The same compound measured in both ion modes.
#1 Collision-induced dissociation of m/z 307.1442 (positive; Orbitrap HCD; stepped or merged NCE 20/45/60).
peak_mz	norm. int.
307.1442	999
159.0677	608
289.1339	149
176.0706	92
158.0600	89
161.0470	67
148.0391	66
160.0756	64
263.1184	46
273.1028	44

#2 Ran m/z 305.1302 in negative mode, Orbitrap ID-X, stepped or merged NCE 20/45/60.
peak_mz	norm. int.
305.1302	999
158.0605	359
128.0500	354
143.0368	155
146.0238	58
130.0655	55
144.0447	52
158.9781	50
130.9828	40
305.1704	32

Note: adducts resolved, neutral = 306.1369 from 307.1442 as [M+H]+; 306.1375 from 305.1302 as [M-H]-.
Which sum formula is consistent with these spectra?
C19H18N2O2
Major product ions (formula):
from the [M+H]+ precursor, 289.1339 C19H17N2O+, 263.1184 C17H15N2O+, 160.0756 C10H10NO+, 159.0677 C10H9NO+, 158.0600 C10H8NO+
Write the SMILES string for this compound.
CCc1ccccc1NC(=O)c1ccnc2ccc(OC)cc12
